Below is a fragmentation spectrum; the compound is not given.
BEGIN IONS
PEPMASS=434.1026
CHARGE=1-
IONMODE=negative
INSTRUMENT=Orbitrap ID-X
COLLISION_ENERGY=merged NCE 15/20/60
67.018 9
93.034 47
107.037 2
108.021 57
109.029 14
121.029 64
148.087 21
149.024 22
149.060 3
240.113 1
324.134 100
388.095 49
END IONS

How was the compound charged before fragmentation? [M+HCOO]-. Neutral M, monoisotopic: 389.1045. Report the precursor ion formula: C19H20N3O7S-. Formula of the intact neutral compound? C18H19N3O5S. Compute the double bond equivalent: 11. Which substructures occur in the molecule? amide, aniline nitrogen, sulfonamide, benzene ring. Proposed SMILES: CC1Oc2ccccc2OC1C(=O)Nc1ccc2c(c1)N(C)S(=O)(=O)N2C.
